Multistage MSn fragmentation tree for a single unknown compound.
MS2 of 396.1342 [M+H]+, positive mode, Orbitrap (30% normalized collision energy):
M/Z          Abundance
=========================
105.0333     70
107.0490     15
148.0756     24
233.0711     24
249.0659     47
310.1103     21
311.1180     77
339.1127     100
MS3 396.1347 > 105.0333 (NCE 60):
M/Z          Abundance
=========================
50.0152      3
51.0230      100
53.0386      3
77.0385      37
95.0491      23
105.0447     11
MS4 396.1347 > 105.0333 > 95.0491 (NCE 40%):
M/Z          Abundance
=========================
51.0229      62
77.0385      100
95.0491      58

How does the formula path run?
C24H18N3O3+ -(C17H13N3O2)-> C7H5O+
Candidate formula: C24H17N3O3. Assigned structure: c12ccccc1nc1n(c2=O)-c2ccccc2C(=O)N(C)C12OC2c1ccccc1.
